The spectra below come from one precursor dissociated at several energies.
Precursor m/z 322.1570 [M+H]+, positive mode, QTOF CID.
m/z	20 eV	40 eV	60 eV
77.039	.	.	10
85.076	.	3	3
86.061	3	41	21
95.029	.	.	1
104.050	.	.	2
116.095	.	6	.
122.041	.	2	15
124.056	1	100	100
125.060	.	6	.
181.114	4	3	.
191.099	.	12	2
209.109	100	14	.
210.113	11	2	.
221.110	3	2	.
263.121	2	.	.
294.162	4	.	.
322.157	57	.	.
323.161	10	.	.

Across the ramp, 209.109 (C11H14FN2O+) is the base peak at the low end and 124.056 (C7H7FN+) at the high end.
Question: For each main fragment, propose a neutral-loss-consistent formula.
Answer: 209.109 C11H14FN2O+; 191.099 C11H12FN2+; 124.056 C7H7FN+; 122.041 C7H5FN+; 86.061 C4H8NO+
Question: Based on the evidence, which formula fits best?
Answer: C16H20FN3O3
Question: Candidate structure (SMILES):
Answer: CN(C(=O)C1CNCCO1)C1CCN(c2ccccc2F)C1=O
